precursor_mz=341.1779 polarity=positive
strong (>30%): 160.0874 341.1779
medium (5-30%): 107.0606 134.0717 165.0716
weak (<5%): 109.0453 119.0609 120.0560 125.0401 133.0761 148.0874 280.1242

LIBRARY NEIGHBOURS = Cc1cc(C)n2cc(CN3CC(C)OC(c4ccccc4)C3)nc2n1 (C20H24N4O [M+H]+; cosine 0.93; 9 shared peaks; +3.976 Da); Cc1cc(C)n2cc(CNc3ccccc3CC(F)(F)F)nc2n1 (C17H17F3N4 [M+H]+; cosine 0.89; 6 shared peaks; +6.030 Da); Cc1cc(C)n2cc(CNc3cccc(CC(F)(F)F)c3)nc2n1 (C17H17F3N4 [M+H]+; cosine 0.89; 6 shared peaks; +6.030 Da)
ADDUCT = [M+H]+
NEUTRAL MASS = 340.1699
CANDIDATE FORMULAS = C13H29ClN4O2S (+1.9 ppm), C19H21FN4O (+2.0 ppm), C19H24N4S (-4.5 ppm); 44 CHNOPSFCl formulas within 10 ppm
FORMULA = C19H21FN4O
PRECURSOR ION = C19H22FN4O+
SMILES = Cc1cc(C)n2cc(CN3CCOC(c4ccc(F)cc4)C3)nc2n1
NAME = 4-({5,7-dimethylimidazo[1,2-a]pyrimidin-2-yl}methyl)-2-(4-fluorophenyl)morpholine
INSTRUMENT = Bruker timsTOF Pro 2
COLLISION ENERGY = stepped 20/40/60 eV
CCS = 186.2
